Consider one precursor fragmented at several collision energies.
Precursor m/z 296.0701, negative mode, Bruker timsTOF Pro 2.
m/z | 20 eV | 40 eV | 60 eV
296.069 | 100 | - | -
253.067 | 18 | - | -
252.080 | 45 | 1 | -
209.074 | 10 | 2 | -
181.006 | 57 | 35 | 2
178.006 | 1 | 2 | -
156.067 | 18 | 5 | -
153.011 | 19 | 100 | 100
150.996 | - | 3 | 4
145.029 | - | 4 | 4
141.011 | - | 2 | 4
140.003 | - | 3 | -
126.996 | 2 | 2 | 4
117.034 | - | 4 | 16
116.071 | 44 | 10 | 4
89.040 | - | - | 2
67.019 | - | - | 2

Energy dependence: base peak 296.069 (C14H15ClNO4-) at low CE -> 153.011 (C8H6ClO-) at high CE.
{"adduct": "[M-H]-", "formula": "C14H16ClNO4", "smiles": "CC(C)C(NC(=O)C1Cc2cc(Cl)ccc2O1)C(=O)O", "name": "(2S)-2-[(5-chloro-2,3-dihydro-1-benzofuran-2-yl)formamido]-3-methylbutanoic acid"}
